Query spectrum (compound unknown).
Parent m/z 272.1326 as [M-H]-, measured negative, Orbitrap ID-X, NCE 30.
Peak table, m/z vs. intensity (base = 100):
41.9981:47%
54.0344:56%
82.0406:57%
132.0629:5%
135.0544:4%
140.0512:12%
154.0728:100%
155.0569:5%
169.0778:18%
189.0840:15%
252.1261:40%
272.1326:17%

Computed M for [M-H]-: 272.1326 + 1.0073 = 273.1399
Accurate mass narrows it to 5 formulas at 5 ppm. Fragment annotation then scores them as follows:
C13H23NO3S 0.0 ppm, 37%
C11H17F2N5O -0.9 ppm, 99%
C14H16FN5 +3.3 ppm, 44%
C13H21ClFN3 -3.4 ppm, 52%
Only C11H17F2N5O explains m/z 154.0728, assigning it to C5H8N5O-; C13H21ClFN3 does not.
Most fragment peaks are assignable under C11H17F2N5O, so it is kept (-0.9 ppm, RDBE 5).
Given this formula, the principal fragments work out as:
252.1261 C11H15FN5O-, loss of hydrogen fluoride (FH)
189.0840 C8H11F2N2O-, loss of C3H5N3
169.0778 C8H10FN2O-, loss of C3H6FN3
154.0728 C5H8N5O-, loss of C6H8F2
140.0512 C7H7FNO-, loss of C4H9FN4
132.0629 C6H8F2N-, loss of C5H8N4O
82.0406 C3H4N3-, loss of C8H12F2N2O
54.0344 C3H4N-, loss of C8H12F2N4O
41.9981 CNO-, loss of C10H16F2N4; cyanate
Cleavage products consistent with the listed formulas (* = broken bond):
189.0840 *CNC(=O)NC1CCC(F)(F)CC1
154.0728 *NC(=O)NCc1cnnn1C
132.0629 *NC1CCC(F)(F)CC1
82.0406 *c1cnnn1C
Formula C11H17F2N5O - structure n1(C)nncc1CNC(=O)NC1CCC(F)(F)CC1.
